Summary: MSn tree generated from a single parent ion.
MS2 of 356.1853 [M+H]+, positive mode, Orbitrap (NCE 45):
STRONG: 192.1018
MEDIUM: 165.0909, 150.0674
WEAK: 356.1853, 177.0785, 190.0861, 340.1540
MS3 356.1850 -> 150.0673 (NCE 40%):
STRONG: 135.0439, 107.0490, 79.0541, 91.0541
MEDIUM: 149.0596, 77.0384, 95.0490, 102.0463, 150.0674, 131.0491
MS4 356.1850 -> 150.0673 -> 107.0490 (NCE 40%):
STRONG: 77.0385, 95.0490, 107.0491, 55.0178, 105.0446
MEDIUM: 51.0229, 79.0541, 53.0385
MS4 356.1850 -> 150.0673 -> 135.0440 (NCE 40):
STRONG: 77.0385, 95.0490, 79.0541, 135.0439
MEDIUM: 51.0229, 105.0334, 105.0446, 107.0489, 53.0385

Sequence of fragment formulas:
C21H26NO4+ -(C12H16NO2)-> C9H10O2+ -(C2H3O)-> C7H7O+
C21H26NO4+ -(C12H16NO2)-> C9H10O2+ -(CH3)-> C8H7O2+
1. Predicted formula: C21H25NO4
2. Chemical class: Protoberberine alkaloids and derivatives
3. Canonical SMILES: COc1c(OC)ccc2c1CN1CCc3cc(OC)c(OC)cc3C1C2
4. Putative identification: D-Tetrahydropalmatine
